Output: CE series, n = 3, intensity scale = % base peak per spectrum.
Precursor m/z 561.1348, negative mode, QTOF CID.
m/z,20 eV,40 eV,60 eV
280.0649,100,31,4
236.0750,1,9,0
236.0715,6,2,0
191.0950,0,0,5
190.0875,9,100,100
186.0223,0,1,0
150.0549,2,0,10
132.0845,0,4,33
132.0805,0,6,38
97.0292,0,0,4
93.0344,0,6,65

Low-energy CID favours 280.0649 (C13H14NO4S-), whereas high-energy CID favours 190.0875 (C11H12NO2-).
adduct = [2M-H]-
formula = C13H15NO4S
smiles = O=C(COc1ccccc1)NC1(C(=O)O)CCSC1
name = 3-(2-phenoxyacetamido)thiolane-3-carboxylic acid
